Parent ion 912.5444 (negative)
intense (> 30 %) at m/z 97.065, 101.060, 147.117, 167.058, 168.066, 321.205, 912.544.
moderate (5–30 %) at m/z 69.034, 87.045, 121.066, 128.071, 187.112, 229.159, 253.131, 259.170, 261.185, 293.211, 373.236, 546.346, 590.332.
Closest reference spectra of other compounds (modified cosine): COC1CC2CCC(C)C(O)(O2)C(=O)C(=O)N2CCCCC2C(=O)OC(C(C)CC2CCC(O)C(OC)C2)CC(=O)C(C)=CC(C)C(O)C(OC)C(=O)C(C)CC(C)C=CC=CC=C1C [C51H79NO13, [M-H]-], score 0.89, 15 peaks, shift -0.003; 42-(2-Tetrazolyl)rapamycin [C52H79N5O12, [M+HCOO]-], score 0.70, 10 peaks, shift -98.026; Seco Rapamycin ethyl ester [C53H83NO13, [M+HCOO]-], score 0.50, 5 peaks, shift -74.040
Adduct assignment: [M-H]-
Which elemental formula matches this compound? C51H79NO13
What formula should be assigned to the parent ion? C51H78NO13-
Index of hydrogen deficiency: 13
Q: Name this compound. Seco Rapamycin
What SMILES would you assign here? COC(CC1CCC(C)C(O)(C(=O)C(=O)N2CCCCC2C(=O)O)O1)C(C)=CC=CC=CC(C)CC(C)C(=O)C(OC)C(O)C(C)=CC(C)C(=O)C=CC(C)CC1CCC(O)C(OC)C1
MS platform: Orbitrap ID-X
CE: NCE 20/30/60 merged
